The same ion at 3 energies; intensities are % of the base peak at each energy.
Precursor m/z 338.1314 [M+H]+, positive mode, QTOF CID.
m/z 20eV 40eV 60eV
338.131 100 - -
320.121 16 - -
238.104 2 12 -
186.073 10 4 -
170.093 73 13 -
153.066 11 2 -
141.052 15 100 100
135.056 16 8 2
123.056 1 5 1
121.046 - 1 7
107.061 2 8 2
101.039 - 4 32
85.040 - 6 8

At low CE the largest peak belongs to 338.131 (C16H18F2N3O3+); by high CE, 141.052 (C8H7F2+) is largest.
Can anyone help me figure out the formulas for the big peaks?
320.121 C16H16F2N3O2+, 238.104 C13H14F2NO+, 186.073 C9H10F2NO+, 153.066 C7H9N2O2+, 141.052 C8H7F2+
So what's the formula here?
C16H17F2N3O3
Assigned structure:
Cc1cc(F)c(CC(=O)NC2COCC2Oc2cn[nH]c2)cc1F
